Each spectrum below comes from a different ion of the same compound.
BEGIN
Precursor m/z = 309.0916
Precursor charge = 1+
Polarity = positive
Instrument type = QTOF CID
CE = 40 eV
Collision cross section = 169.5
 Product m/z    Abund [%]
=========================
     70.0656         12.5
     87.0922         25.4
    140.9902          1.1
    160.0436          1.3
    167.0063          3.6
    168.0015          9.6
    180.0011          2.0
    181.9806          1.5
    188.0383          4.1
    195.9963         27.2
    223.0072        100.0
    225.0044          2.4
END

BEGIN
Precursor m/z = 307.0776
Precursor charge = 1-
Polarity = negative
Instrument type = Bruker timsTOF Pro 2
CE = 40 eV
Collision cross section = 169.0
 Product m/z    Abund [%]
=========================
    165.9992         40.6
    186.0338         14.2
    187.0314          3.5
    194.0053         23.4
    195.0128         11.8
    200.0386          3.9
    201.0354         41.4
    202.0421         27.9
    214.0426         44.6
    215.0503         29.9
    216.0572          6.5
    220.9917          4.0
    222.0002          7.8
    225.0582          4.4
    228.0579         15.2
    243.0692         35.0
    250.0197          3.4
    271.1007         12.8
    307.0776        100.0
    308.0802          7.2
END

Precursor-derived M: 308.0843 from 309.0916 as [M+H]+, 308.0849 from 307.0776 as [M-H]-.
- What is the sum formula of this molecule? C14H14ClFN4O
- What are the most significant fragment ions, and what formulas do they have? from the [M-H]- precursor, 271.1007 C14H12FN4O-, 228.0579 C12H7FN3O-, 202.0421 C10H5FN3O-, 195.0128 C9H5ClFN2-, 194.0053 C9H4ClFN2-
- Annotation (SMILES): NC1CCN(C(=O)c2c[nH]nc2-c2ccc(F)c(Cl)c2)C1
